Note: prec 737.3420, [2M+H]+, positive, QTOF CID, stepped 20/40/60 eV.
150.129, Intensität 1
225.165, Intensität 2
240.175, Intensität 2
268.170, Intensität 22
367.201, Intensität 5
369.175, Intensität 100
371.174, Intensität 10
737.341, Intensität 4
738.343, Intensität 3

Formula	C20H24N4OS
Smiles	O=C(c1ccc(CSc2nnc[nH]2)cc1)N1CC2CC3CC(C2)CC1C3
